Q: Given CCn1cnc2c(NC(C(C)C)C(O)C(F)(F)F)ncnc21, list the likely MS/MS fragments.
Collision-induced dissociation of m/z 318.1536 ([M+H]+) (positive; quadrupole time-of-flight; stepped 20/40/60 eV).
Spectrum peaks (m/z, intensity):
s, 30-100%:
136.0623 [C5H6N5+]	164.0936 [C7H10N5+]	318.1545 [C13H19F3N5O+]
m, 5-30%:
119.0357 [C5H3N4+]
w, 0-5%:
97.0455	204.1251
